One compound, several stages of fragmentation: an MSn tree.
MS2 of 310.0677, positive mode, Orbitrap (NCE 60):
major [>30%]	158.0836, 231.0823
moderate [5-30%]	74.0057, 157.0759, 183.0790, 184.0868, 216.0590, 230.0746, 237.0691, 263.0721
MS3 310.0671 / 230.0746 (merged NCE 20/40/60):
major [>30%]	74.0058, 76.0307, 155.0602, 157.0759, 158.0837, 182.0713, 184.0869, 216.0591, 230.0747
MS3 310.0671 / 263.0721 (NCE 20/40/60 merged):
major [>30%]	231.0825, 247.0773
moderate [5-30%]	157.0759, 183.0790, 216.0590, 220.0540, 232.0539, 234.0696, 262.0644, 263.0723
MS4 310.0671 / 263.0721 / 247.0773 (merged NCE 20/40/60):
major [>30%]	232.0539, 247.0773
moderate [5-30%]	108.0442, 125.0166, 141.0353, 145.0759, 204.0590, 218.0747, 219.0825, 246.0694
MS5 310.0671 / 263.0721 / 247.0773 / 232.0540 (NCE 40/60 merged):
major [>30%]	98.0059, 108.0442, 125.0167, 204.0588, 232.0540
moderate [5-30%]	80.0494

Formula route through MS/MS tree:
C13H16N3O2S2+, minus CH4O2S gives C12H12N3S+
C13H16N3O2S2+, minus CH3S gives C12H13N3O2S+, minus O gives C12H13N3OS+, minus CH3 gives C11H10N3OS+
- Which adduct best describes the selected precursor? [M+H]+
- Neutral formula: C13H15N3O2S2
- Assigned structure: c1cc(S(C)(=O)=O)ccc1Nc1nc(SC)ncc1C
